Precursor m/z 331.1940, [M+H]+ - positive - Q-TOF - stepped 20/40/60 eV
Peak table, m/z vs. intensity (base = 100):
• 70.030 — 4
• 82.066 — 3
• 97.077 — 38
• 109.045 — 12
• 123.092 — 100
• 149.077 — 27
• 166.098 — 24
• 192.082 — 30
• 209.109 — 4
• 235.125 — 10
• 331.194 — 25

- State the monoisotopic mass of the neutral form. 330.1856
- Precursor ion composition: C18H24FN4O+
- What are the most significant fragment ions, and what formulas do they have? 235.125 C13H16FN2O+, 209.109 C11H14FN2O+, 192.082 C11H11FNO+, 166.098 C8H12N3O+, 149.077 C10H10F+, 109.045 C7H6F+, 97.077 C5H9N2+, 70.030 C3H4NO+
- Which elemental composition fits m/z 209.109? C11H14FN2O+
- Determine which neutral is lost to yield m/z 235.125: C5H8N2
- What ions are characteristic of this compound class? 109.045 = fluorobenzyl
- Based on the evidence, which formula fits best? C18H23FN4O
- From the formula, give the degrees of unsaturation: 9
- Which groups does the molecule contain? urea, benzene ring, pyrrolidine, pyrazole, aryl fluoride
- Structure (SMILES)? Cc1nn(C)cc1C(C)NC(=O)N1CCCC1c1cccc(F)c1
